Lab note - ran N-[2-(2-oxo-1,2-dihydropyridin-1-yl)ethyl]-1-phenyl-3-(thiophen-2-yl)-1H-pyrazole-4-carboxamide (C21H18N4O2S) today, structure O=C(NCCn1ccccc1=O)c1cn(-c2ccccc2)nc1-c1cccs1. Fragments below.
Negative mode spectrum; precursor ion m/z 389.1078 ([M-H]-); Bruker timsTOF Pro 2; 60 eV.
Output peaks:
94.030 (1.00) C5H4NO- / 143.061 (0.03) / 149.017 (0.06) C7H5N2S- / 223.032 (0.02) / 225.048 (0.02) C13H9N2S-
